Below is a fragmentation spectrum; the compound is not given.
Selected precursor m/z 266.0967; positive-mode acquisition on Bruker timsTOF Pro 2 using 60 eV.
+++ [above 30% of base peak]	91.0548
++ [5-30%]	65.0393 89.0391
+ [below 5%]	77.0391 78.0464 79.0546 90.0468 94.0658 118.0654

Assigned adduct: [M+H]+. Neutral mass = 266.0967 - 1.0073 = 265.0894 Da.
formula_candidates=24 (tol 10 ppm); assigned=C12H15N3O2S; error=+3.5 ppm; rdbe=7
Formulas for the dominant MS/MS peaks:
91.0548 C7H7+, loss of C5H9N3O2S; benzyl/tropylium
90.0468 C7H6+, loss of C5H10N3O2S
89.0391 C7H5+, loss of C5H11N3O2S
77.0391 C6H5+, loss of C6H11N3O2S; phenyl
Fragment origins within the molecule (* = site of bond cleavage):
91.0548 *Cc1cccc(*)c1
90.0468 *Cc1cccc(*)c1
89.0391 *Cc1cccc(*)c1
77.0391 *c1cccc(*)c1
Annotated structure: N,N-dimethyl-3-[(1H-pyrazol-1-yl)methyl]benzene-1-sulfonamide (C12H15N3O2S), CN(C)S(=O)(=O)c1cccc(Cn2cccn2)c1
